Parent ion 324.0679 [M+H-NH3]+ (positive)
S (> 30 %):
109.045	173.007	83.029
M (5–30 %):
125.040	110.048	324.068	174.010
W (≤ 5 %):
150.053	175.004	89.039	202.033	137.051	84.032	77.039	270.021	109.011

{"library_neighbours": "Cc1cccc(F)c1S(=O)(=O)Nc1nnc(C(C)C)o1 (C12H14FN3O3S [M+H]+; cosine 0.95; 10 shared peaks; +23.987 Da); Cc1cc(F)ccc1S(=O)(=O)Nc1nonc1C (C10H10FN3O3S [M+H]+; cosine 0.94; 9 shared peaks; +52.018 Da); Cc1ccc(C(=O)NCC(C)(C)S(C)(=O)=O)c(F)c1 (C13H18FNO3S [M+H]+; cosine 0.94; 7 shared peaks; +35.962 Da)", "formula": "C13H16F4N2O2S", "diagnostic_ions": "109.045 = fluorobenzyl", "groups": "primary amine; sulfonamide; benzene ring; piperidine; trifluoromethyl; aryl fluoride", "smiles": "Cc1cccc(S(=O)(=O)N2CC(N)CCC2C(F)(F)F)c1F", "instrument": "Bruker timsTOF Pro 2", "collision_energy": "20/40/60 eV combined", "ccs": "152.6"}
